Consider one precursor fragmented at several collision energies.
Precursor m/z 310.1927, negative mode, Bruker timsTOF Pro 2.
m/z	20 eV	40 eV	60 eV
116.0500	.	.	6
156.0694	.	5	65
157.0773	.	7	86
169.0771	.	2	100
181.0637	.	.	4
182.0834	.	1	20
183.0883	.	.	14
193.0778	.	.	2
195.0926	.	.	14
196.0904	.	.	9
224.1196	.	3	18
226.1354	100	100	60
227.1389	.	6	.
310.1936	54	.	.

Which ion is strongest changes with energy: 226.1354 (C14H16N3-) at the low end, 169.0771 (C11H9N2-) at the high end.
Adduct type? [M-H]-
What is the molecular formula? C19H25N3O
Give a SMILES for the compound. C1CC(c2nc(-c3ccccc3)c[nH]2)CN(C(=O)CC(C)C)C1
